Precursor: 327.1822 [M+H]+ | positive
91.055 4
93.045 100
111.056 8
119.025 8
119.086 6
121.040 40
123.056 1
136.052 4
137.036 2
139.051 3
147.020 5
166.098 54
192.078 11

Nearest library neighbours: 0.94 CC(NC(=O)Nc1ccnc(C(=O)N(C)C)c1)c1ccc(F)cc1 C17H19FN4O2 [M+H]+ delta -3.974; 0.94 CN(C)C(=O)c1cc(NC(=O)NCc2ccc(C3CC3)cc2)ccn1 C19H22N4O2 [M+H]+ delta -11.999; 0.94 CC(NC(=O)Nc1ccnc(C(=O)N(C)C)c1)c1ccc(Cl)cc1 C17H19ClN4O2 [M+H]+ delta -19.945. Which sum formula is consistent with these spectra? C18H22N4O2. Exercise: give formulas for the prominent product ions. 166.098 C8H12N3O+, 121.040 C6H5N2O+, 93.045 C5H5N2+. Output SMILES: CN(C)C(=O)c1cc(NC(=O)NC(C)(C)c2ccccc2)ccn1. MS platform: Bruker timsTOF Pro 2. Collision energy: 40 eV. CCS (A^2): 180.3.
